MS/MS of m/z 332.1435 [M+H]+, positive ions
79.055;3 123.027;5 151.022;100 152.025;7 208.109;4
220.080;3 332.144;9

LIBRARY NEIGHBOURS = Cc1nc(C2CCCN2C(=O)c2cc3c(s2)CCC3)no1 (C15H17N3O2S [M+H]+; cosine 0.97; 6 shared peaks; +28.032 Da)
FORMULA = C17H21N3O2S
NAME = 3-(1-{4H,5H,6H-cyclopenta[b]thiophene-2-carbonyl}pyrrolidin-2-yl)-5-(propan-2-yl)-1,2,4-oxadiazole
SMILES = CC(C)c1nc(C2CCCN2C(=O)c2cc3c(s2)CCC3)no1
INSTRUMENT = Bruker timsTOF Pro 2
COLLISION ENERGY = 20/40/60 eV combined
CCS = 179.2
